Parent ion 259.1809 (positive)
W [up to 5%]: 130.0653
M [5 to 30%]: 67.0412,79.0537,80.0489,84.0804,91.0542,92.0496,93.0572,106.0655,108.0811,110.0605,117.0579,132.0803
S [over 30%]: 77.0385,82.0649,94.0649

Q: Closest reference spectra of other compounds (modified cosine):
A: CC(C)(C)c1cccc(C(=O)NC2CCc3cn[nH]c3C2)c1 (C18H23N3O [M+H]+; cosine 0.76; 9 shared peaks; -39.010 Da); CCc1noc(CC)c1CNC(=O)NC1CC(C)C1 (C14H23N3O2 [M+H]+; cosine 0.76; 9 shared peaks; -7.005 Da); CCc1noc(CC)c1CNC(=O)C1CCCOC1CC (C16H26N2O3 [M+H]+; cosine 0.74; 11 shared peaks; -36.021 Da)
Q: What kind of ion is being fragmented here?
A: [M+H]+
Q: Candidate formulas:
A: C16H22N2O (+1.6 ppm), C13H23FN2O2 (-2.8 ppm), C14H27O2P (-4.8 ppm), C15H27ClO (-5.5 ppm), C9H19FN8 (+7.6 ppm); 7 CHNOPSFCl formulas within 10 ppm
Q: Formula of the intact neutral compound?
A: C16H22N2O
Q: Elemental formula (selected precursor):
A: C16H23N2O+
Q: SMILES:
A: C=C(C)CN1CCC(C(=O)Nc2ccccc2)CC1
Q: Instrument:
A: Bruker timsTOF Pro 2
Q: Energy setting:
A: 60 eV
Q: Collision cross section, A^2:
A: 164.3
